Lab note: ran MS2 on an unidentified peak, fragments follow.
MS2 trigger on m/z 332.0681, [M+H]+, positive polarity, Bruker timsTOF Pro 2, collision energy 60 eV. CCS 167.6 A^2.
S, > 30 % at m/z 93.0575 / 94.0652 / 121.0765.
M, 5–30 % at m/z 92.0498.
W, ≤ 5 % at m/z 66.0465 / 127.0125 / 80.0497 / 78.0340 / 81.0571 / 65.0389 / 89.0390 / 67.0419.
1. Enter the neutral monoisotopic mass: 331.0602
2. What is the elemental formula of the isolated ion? C13H13F3N3O2S+
3. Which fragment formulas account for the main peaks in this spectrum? 121.0765 C7H9N2+; 94.0652 C6H8N+; 93.0575 C6H7N+; 92.0498 C6H6N+; 80.0497 C5H6N+
4. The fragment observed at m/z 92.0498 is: C6H6N+
5. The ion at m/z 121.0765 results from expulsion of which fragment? C6H4F3NO2S
6. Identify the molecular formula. C13H12F3N3O2S
7. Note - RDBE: 8
8. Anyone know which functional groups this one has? aniline nitrogen, sulfonamide, pyridine, trifluoromethyl
9. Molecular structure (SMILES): Cc1cccc(N(C)S(=O)(=O)c2ccc(C(F)(F)F)nc2)n1
10. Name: N-methyl-N-(6-methylpyridin-2-yl)-6-(trifluoromethyl)pyridine-3-sulfonamide
